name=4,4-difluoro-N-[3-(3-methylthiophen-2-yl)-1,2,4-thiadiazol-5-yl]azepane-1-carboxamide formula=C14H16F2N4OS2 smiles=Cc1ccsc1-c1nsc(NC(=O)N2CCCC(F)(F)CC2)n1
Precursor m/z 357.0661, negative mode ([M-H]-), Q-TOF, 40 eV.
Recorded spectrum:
202.080 100
182.073 27
357.066 8 C14H15F2N4OS2-
337.060 6 C14H14FN4OS2-
196.001 5 C7H6N3S2-
137.018 2
